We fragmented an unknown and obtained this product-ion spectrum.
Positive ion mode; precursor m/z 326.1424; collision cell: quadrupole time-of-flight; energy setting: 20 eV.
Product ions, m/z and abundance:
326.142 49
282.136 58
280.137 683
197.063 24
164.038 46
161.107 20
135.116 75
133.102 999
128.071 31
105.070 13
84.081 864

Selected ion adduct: [M+H]+. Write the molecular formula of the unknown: C16H23NO4S. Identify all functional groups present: carboxylic acid; sulfonamide; benzene ring; piperidine. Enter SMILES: Cc1c(C)cc(C)c(C)c1S(=O)(=O)N1CCCCC1C(=O)O.
